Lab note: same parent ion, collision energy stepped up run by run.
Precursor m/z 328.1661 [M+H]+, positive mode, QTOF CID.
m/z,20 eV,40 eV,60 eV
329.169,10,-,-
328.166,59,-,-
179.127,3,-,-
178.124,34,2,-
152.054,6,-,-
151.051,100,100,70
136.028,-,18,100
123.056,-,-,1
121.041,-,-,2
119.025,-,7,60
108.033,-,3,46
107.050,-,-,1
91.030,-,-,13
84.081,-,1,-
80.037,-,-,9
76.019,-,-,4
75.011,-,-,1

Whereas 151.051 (C7H7N2O2+) is the most intense fragment under gentle conditions, 136.028 (C6H4N2O2+) prevails under harsh ones.
Formula	C18H21N3O3
Smiles	COc1ccc(NC(=O)N2CCC(c3ccc(O)cc3)CC2)cn1
Name	4-(4-hydroxyphenyl)-N-(6-methoxypyridin-3-yl)piperidine-1-carboxamide
